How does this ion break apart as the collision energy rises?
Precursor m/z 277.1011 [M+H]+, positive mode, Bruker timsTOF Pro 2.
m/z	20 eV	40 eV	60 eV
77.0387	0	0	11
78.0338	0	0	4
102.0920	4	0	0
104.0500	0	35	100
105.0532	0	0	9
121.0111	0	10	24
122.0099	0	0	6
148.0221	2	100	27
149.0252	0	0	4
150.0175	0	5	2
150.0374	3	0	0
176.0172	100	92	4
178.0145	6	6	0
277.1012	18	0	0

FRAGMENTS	176.0172 C9H6NOS+; 148.0221 C8H6NS+
FORMULA	C14H16N2O2S
SMILES	O=C(NCC1CCCO1)c1sccc1-n1cccc1
